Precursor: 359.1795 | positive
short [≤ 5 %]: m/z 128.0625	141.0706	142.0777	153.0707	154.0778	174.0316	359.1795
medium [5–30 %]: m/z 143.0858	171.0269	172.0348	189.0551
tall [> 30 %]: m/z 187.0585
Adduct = [M+H]+
Candidate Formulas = C20H26N2O2S (+2.0 ppm), C10H27N6O6P (-2.1 ppm), C10H27FN8OS2 (-3.1 ppm), C14H28F2N2O4S (-4.4 ppm), C19H25F3O3 (-9.4 ppm); 68 CHNOPSFCl formulas within 10 ppm
Formula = C20H26N2O2S
Fragments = 187.0585 C12H11S+, 172.0348 C11H8S+, 171.0269 C11H7S+
Groups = amide; tertiary amine; benzene ring; morpholine; thiophene
Smiles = Cc1ccc(C(NC(=O)CN2CCOCC2(C)C)c2cccs2)cc1
Name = 2-(3,3-dimethylmorpholin-4-yl)-N-[(4-methylphenyl)(thiophen-2-yl)methyl]acetamide
Instrument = Bruker timsTOF Pro 2
Collision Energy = 20/40/60 eV combined
Ccs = 192.9
